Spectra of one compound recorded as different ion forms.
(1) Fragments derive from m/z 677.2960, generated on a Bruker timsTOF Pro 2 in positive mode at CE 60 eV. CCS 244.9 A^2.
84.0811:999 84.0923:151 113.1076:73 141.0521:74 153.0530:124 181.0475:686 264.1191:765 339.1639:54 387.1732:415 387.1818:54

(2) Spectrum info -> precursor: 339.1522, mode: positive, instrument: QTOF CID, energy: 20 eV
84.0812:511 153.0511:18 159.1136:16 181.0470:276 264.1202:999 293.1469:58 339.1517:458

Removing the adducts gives 338.1444 from 677.2960 as [2M+H]+; 338.1449 from 339.1522 as [M+H]+.
{"formula": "C17H20F2N2O3", "fragments": "from the [2M+H]+ precursor, 113.1076 C6H13N2+; 84.0923 C6H12+; 84.0811 C5H10N+", "smiles": "CC1(NCC(=O)O)CCN(C(=O)C2CC2c2ccc(F)cc2F)C1"}
